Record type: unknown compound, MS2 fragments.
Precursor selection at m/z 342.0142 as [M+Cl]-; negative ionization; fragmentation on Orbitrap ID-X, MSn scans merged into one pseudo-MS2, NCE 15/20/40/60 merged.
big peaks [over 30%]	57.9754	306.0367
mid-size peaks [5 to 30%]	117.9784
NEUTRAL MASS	307.0449
PRECURSOR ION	C13H13ClN3O2S2-
FRAGMENTS	306.0367 C13H12N3O2S2-; 117.9784 C3H4NS2-; 57.9754 CNS-
NEUTRAL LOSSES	ClH (hydrogen chloride) to 306.0367
FORMULA	C13H13N3O2S2
RDBE	9
GROUPS	thioether, benzene ring, pyrimidine
SMILES	O=c1[nH]c2ccccc2c(=O)n1CCSC1=NCCS1
